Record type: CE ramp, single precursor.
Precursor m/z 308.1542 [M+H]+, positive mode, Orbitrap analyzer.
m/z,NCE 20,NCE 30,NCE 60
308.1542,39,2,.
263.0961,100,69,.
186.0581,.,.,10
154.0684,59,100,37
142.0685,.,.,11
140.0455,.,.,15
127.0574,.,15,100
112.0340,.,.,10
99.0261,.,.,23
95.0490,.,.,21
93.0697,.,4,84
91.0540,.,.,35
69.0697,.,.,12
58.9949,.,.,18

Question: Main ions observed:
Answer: 263.0961 C12H15N4OS+; 154.0684 C8H12NS+; 142.0685 C7H12NS+
Question: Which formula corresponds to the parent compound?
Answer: C14H21N5OS
Question: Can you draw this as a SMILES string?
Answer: CN(C)C(=O)c1cn[nH]c1NCc1ncc(C(C)(C)C)s1
